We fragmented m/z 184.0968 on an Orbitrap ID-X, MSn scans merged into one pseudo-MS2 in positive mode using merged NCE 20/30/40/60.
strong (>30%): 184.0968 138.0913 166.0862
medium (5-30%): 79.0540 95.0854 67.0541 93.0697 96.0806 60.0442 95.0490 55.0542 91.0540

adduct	[M+H]+
candidate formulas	C9H13NO3 (-0.1 ppm), C7H15F2NS (+1.1 ppm), C4H14ClN5O (+4.6 ppm)
formula	C9H13NO3
fragments	166.0862 C9H12NO2+; 138.0913 C8H12NO+; 96.0806 C6H10N+; 95.0854 C7H11+; 93.0697 C7H9+; 79.0540 C6H7+; 67.0541 C5H7+; 60.0442 C2H6NO+
neutral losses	H2O (water) to 166.0862, CH2O2 (formic acid (or H2O + CO)) to 138.0913
groups	carboxylic acid; lactam
name	2-oxo-octahydro-1H-indole-6-carboxylic acid
smiles	O=C1CC2CCC(C(=O)O)CC2N1
